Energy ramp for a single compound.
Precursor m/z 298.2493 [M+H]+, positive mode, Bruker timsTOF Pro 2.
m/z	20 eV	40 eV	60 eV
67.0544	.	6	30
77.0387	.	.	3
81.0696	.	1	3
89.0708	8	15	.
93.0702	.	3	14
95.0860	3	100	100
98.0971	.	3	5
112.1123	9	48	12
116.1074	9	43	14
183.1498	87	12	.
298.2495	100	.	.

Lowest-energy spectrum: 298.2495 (C16H32N3O2+) on top. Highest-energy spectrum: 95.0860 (C7H11+) on top.
formula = C16H31N3O2
smiles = C1CCCC(CNC(=O)CNC)(N2CCOC(C)(C)C2)C1
